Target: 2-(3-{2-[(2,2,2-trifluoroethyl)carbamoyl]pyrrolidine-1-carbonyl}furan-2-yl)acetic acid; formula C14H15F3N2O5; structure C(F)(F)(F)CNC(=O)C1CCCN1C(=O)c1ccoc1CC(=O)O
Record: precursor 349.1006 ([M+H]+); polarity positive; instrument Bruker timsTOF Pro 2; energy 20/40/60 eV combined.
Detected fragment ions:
Strong: 125.0238 | Medium: 70.0658 97.0289 135.0080 153.0188 197.0899 222.0766 250.0716 | Weak: 331.0908 349.1029
